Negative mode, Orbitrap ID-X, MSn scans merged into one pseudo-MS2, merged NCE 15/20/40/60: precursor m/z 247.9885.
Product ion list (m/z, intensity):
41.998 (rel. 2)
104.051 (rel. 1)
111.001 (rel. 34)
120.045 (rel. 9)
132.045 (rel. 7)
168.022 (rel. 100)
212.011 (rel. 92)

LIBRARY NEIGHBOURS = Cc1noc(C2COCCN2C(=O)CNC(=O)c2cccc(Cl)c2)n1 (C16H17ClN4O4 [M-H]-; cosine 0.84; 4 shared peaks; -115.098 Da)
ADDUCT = [M+Cl]-
FORMULA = C9H8ClNO3
CLASS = Organic acids and derivatives / Carboxylic acids and derivatives
GROUPS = carboxylic acid; amide; benzene ring; aryl chloride
SMILES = O=C(O)CNC(=O)c1ccc(Cl)cc1
